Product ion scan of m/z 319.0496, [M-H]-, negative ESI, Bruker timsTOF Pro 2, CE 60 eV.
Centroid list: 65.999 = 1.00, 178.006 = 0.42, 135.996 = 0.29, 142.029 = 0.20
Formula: C15H13ClN2O4
Smiles: O=C(O)C1CCN(C(=O)c2cc(-c3cccc(Cl)c3)on2)C1
